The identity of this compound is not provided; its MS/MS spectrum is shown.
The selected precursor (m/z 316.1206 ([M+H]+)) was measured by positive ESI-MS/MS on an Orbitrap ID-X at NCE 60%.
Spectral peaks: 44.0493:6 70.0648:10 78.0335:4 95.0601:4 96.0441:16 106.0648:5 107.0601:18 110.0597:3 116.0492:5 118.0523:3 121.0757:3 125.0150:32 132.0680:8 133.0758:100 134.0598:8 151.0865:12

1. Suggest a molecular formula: C17H18ClN3O
2. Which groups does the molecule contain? amide; aniline nitrogen; benzene ring; pyridine; aryl chloride
3. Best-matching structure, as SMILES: N(C)(C(=O)Cc1ccccc1Cl)C1CN(c2ccccn2)C1
